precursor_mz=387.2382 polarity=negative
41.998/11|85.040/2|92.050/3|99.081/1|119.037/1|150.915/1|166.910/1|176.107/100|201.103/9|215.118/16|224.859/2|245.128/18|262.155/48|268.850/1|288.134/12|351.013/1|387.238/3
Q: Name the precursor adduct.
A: [M-H]-
Q: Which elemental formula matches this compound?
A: C21H32N4O3
Q: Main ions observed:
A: 288.134 C15H18N3O3-, 262.155 C14H20N3O2-, 245.128 C14H17N2O2-, 215.118 C13H15N2O-, 176.107 C11H14NO-
Q: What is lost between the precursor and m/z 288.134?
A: C6H13N
Q: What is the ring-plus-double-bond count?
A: 8
Q: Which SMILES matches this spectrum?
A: CC(C)(C)C(=O)Nc1ccc(C(=O)NCCNC(=O)NC2CCCCC2)cc1
Q: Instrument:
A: Orbitrap ID-X, MSn scans merged into one pseudo-MS2
Q: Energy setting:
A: merged NCE 20/30/40/60
